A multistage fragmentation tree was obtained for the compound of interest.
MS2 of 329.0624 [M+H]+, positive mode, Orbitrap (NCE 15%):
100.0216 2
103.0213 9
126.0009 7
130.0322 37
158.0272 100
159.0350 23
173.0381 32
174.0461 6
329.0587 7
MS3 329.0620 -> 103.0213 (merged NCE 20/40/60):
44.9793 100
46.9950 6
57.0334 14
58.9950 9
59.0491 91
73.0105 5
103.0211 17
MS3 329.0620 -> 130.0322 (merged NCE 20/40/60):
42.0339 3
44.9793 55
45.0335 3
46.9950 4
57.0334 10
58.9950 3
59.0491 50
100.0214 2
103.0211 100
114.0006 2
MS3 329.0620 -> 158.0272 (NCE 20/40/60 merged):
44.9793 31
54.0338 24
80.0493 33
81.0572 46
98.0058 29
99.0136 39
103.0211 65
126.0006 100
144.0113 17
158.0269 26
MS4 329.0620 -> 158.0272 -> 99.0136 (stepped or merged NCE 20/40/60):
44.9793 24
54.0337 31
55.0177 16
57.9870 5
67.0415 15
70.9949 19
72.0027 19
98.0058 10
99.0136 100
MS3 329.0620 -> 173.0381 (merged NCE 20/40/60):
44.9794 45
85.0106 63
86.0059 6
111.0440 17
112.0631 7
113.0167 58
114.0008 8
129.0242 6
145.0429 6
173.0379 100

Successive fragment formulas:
C13H17N2O4S2+ -(C9H10N2O3S)-> C4H7OS+
C13H17N2O4S2+ -(C8H9NO3S)-> C5H8NOS+
C13H17N2O4S2+ -(C7H9NO2S)-> C6H8NO2S+ -(C2H3O2)-> C4H5NS+
C13H17N2O4S2+ -(C7H8O2S)-> C6H9N2O2S+
{"formula": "C13H16N2O4S2", "smiles": "COC(=O)C1CC(=NNS(=O)(=O)c2ccc(C)cc2)CS1"}
